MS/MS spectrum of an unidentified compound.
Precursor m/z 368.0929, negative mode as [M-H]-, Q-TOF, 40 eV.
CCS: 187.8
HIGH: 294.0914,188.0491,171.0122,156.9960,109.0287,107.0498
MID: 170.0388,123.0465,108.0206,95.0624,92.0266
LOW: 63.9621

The [M-H]- assignment implies a neutral mass of 368.0929 + 1.0073 = 369.1002 Da.
Taking C15H19N3O6S from the 122 candidates at 10 ppm (+2.0 ppm error, RDBE 8).
Which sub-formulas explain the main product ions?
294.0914 C13H16N3O3S-, loss of C2H2O3
188.0491 C6H10N3O2S-, loss of C9H8O4
171.0122 C7H7O3S-, loss of C8H11N3O3
123.0465 C7H7O2-, loss of C8H11N3O4S
107.0498 C7H7O-, loss of C8H11N3O5S
Which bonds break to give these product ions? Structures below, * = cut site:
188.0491 *S(=O)(=O)NCc1cc(C)nn1C
Match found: C15H19N3O6S / C(=O)(O)c1cc(S(=O)(=O)NCc2cc(C)nn2C)cc(OC)c1OC
